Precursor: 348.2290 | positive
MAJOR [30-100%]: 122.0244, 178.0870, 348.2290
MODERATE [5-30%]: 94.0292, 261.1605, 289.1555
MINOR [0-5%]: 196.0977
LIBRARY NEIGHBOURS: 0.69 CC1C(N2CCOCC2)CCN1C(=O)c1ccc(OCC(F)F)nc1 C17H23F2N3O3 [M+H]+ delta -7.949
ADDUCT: [M+H]+
NEUTRAL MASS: 347.2209
FORMULA: C19H29N3O3
SMILES: CC(C)Cn1cccc(C(=O)N2CC(=O)N(C(C)C)C(C)(C)C2)c1=O
NAME: 6,6-dimethyl-4-[1-(2-methylpropyl)-2-oxo-1,2-dihydropyridine-3-carbonyl]-1-(propan-2-yl)piperazin-2-one
INSTRUMENT: Bruker timsTOF Pro 2
COLLISION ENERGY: stepped 20/40/60 eV
CCS: 187.3
